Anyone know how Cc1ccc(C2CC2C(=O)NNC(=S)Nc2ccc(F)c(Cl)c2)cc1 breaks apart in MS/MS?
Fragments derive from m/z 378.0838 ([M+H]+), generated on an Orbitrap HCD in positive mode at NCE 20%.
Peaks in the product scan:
1) pic 99.055 / 50 C4H7N2O+
2) pic 120.080 / 31
3) pic 131.085 / 105 C10H11+
4) pic 159.080 / 999 C11H11O+
5) pic 191.117 / 182 C11H15N2O+
6) pic 220.010 / 132 C7H8ClFN3S+
7) pic 233.074 / 32 C12H13N2OS+
